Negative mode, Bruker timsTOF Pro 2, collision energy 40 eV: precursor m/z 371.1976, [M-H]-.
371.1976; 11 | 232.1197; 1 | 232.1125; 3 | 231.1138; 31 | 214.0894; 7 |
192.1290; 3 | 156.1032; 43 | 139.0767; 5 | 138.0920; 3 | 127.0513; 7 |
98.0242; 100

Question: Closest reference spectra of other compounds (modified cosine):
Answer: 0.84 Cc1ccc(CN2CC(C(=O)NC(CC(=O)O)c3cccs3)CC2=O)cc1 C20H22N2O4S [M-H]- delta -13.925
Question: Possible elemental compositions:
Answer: C21H28N2O4 (-0.1 ppm), C21H31ClF2O (+4.6 ppm), C20H33ClO4 (-5.0 ppm); 56 CHNOPSFCl formulas within 10 ppm
Question: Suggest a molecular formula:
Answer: C21H28N2O4
Question: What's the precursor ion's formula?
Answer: C21H27N2O4-
Question: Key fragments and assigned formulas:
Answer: 231.1138 C13H15N2O2-; 156.1032 C8H14NO2-; 98.0242 C4H4NO2-
Question: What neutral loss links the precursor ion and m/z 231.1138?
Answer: C8H12O2
Question: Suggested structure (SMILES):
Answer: CC(c1ccccc1)N1CC(C(=O)NC2CCCCCC2C(=O)O)CC1=O
Question: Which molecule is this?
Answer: 2-[5-oxo-1-(1-phenylethyl)pyrrolidine-3-amido]cycloheptane-1-carboxylic acid
